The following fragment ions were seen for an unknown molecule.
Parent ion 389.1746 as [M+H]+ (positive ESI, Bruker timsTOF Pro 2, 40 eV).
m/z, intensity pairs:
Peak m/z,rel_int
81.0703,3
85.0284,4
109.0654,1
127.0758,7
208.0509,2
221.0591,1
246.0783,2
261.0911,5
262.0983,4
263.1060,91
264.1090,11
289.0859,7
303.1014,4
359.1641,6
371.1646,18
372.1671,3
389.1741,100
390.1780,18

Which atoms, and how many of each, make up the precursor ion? C20H26ClN4O2+. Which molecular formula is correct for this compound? C20H25ClN4O2. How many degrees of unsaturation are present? 10. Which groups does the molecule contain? amide, benzene ring, aryl chloride. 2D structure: O=C(CCC1CCCO1)Nc1ccc(Cl)c(-c2nnc3n2CCCCC3)c1.
